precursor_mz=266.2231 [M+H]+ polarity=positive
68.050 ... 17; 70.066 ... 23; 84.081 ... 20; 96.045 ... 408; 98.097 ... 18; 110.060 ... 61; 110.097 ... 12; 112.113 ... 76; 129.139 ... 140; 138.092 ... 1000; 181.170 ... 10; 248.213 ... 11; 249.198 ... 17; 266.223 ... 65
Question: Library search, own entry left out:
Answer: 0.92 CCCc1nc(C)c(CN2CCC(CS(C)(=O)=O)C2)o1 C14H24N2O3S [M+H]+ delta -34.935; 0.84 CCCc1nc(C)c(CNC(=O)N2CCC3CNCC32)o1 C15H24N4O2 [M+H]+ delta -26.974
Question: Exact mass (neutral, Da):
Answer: 265.2154
Question: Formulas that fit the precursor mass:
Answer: C15H27N3O (+1.5 ppm), C12H28FN3O2 (-2.8 ppm), C8H24FN9 (+7.4 ppm)
Question: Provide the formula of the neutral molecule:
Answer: C15H27N3O
Question: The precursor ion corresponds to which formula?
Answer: C15H28N3O+
Question: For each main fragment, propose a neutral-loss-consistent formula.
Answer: 138.092 C8H12NO+, 129.139 C7H17N2+, 112.113 C7H14N+, 110.060 C6H8NO+, 96.045 C5H6NO+
Question: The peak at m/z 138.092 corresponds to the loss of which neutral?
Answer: C7H16N2
Question: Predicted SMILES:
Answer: C1CCCN(Cc2oc(CCC)nc2C)C1CCN
Question: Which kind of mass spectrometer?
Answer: Bruker timsTOF Pro 2
Question: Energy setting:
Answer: 20/40/60 eV combined
Question: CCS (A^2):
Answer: 166.0
